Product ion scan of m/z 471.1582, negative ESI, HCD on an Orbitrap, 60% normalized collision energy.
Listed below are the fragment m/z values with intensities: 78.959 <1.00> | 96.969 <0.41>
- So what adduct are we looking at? [M-H]-
- Which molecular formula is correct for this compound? C22H30FO8P
- Tentative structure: C1(O)(C(=O)COP(=O)(O)O)C(C)CC2C3CCC4=CC(=O)C=CC4(C)C3(F)C(O)CC21C
